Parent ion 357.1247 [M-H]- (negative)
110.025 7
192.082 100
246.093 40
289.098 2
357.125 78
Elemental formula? C22H18N2O3
Hydrogen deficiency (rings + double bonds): 15
Compound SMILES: O=C(CCNC(=O)c1ccco1)Nc1cccc(C#Cc2ccccc2)c1
MS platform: Bruker timsTOF Pro 2
Energy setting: 20/40/60 eV combined
Collision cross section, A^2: 198.4
